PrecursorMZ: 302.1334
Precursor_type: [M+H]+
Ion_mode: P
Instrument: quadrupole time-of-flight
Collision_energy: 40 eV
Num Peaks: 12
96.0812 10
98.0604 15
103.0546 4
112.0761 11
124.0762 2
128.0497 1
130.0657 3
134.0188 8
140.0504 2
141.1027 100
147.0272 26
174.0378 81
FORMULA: C16H19N3OS
SMILES: NC(=O)C1CCN(Cc2ncc(-c3ccccc3)s2)CC1
